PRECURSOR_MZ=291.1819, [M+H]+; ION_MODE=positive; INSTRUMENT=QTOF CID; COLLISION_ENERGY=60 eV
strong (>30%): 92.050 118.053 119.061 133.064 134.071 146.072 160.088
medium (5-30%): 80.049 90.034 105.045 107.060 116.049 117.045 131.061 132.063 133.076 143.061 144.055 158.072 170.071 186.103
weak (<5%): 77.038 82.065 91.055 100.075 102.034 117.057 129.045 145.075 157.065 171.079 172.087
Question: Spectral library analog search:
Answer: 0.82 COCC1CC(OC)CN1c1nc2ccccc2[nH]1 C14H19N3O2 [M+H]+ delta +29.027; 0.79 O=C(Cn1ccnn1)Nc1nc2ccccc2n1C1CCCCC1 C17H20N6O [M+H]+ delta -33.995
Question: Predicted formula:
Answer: C15H22N4O2
Question: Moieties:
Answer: alcohol, methoxy, tertiary amine, benzene ring, piperazine, imidazole
Question: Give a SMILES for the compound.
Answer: COCC(O)CN1CCN(c2nc3ccccc3[nH]2)CC1
Question: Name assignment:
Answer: (2R)-1-[4-(1H-1,3-benzodiazol-2-yl)piperazin-1-yl]-3-methoxypropan-2-ol
